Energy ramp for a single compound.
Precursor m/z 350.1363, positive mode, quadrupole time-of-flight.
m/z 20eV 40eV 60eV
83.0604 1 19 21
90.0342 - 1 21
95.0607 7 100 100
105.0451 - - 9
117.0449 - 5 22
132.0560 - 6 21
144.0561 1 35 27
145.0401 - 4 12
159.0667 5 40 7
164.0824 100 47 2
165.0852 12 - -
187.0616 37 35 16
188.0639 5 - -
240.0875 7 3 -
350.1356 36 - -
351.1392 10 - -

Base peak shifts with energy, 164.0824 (C8H10N3O+) first, then 95.0607 (C5H7N2+) at the top of the ramp.
1. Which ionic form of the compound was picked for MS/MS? [M+H]+
2. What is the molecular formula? C17H15N7O2
3. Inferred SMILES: c1nn(Cc2cc(C(=O)Nc3cccc(-c4nnc[nH]4)c3)no2)cc1C
